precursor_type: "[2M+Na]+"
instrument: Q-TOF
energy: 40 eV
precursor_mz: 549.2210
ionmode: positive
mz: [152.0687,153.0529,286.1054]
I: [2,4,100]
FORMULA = C14H17NO4
FRAGMENTS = 286.1054 C14H17NNaO4+
RDBE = 7
SMILES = O=C(NC(C(=O)O)c1ccccc1)C1CCCOC1
